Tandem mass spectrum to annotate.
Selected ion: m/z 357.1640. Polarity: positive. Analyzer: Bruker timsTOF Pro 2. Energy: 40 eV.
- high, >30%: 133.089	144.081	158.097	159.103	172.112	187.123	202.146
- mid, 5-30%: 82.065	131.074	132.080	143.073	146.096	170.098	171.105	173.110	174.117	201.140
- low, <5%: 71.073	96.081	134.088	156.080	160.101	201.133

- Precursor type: [M+H]+
- What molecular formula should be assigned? C20H24N2O2S
- Write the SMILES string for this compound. Cc1ccc(S(=O)(=O)N2c3ccc(C)cc3C3CN(C)CCC32)cc1
- Record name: 2,8-dimethyl-5-(4-methylbenzenesulfonyl)-1H,2H,3H,4H,4aH,5H,9bH-pyrido[4,3-b]indole
